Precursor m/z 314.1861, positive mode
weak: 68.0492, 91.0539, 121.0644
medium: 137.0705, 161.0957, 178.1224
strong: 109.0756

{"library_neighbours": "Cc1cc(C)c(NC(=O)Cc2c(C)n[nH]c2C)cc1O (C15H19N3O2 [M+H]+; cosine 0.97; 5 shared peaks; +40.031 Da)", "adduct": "[M+H]+", "formula": "C18H23N3O2", "fragments": "161.0957 C11H13O+; 137.0705 C7H9N2O+; 109.0756 C6H9N2+", "diagnostic_ions": "91.0539 = benzyl/tropylium", "smiles": "Cc1n[nH]c(C)c1CC(=O)N1CCC(c2ccc(OC)cc2)C1", "instrument": "Orbitrap ID-X", "collision_energy": "NCE 45"}
